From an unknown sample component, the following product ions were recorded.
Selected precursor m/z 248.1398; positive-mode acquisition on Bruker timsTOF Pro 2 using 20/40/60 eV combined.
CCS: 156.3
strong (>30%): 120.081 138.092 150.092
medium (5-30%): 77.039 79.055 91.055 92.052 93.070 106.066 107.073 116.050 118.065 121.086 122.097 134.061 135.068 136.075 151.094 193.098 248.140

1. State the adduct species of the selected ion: [M+H]+
2. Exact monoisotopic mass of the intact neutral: 247.1321
3. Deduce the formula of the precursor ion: C13H18N3O2+
4. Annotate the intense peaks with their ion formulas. 150.092 C9H12NO+, 138.092 C8H12NO+, 120.081 C8H10N+
5. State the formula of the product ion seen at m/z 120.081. C8H10N+
6. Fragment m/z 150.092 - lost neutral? C4H6N2O
7. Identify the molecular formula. C13H17N3O2
8. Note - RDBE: 7
9. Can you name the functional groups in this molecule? methoxy, urea, pyridine, alkyne
10. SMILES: C#CCNC(=O)NCc1c(C)cc(C)nc1OC
11. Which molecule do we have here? 1-[(2-methoxy-4,6-dimethylpyridin-3-yl)methyl]-3-(prop-2-yn-1-yl)urea
